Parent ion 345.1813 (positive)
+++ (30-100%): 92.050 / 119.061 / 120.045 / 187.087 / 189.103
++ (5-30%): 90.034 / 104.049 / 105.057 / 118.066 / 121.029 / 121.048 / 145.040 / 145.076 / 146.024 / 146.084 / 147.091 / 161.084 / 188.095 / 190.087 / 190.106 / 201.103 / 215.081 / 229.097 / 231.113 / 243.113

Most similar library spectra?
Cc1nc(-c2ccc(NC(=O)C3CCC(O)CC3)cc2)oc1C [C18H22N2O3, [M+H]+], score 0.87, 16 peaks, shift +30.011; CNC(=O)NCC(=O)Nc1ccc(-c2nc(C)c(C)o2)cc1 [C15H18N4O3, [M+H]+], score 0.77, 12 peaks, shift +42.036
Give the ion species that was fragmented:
[M+H]+
Neutral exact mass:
344.1736
Formulas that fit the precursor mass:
C19H24N2O4 (+1.2 ppm), C12H29FN4O2S2 (+7.1 ppm), C12H29N2O7P (+8.1 ppm); 51 CHNOPSFCl formulas within 10 ppm
Empirical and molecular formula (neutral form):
C19H24N2O4
Translate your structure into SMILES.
Cc1nc(-c2ccc(NC(=O)CCOC3CCOCC3)cc2)oc1C
Which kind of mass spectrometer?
Bruker timsTOF Pro 2
Which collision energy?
60 eV
CCS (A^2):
194.5
